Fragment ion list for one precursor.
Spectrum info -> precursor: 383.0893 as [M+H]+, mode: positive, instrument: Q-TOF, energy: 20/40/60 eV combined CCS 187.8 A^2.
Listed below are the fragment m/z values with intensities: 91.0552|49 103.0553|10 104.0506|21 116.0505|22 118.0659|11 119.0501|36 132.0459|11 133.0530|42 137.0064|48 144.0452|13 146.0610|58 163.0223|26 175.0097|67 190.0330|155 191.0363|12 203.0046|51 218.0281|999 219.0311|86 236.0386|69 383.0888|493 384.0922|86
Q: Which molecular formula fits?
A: C20H18N2O2S2
Q: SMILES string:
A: c1(C(=O)N2c3ccccc3SCC2C)csc(-c2ccccc2OC)n1
